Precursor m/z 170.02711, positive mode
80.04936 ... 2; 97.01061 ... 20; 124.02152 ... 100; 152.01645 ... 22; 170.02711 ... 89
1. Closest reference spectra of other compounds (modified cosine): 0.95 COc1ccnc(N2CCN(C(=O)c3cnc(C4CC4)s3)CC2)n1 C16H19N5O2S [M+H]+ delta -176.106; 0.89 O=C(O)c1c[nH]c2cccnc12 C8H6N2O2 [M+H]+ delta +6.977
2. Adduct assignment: [M+H]+
3. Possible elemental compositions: C7H7NO2S (+0.5 ppm), C5HF2N5 (-1.0 ppm)
4. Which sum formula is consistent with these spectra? C7H7NO2S
5. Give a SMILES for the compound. n1csc(C2CC2)c1C(=O)O
6. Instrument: Orbitrap ID-X
7. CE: NCE 20
